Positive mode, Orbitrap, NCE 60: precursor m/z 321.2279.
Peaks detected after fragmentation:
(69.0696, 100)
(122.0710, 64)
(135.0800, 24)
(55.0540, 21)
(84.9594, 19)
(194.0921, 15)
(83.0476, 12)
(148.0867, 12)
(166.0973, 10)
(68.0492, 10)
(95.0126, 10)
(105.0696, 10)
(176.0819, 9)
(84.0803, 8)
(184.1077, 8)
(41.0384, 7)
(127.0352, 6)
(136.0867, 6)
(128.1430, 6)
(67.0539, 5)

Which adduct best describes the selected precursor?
[M+H]+
Monoisotopic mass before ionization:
320.2212
Assigned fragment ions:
194.0921 C9H12N3O2+; 135.0800 C9H11O+; 122.0710 C6H8N3+; 69.0696 C5H9+; 55.0540 C4H7+
Suggest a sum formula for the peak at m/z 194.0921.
C9H12N3O2+
Which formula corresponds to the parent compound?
C17H28N4O2
Rings/DBs:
6
Annotated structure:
O=C(Cc1nc(C2CCOCC2)n[nH]1)NCCCC1CCCC1
